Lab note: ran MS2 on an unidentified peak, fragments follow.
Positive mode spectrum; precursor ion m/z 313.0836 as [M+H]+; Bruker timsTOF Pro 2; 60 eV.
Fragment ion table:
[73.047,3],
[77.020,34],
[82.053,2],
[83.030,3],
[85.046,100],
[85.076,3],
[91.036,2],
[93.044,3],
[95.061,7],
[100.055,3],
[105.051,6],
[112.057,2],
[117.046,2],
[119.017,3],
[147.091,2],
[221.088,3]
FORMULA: C11H15F3N2O3S
SMILES: CC(C)(Cc1nc(C2CCS(=O)(=O)C2)no1)C(F)(F)F
